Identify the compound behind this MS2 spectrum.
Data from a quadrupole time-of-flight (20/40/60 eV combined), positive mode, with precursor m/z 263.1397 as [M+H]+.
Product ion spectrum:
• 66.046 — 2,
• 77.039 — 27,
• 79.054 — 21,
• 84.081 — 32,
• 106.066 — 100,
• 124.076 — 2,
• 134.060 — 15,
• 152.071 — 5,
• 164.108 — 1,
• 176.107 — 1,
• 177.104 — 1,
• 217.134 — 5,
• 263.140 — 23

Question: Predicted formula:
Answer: C14H18N2O3
Question: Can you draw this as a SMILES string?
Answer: CCc1ccnc(C(=O)N(C2CC2)C(C)C(=O)O)c1
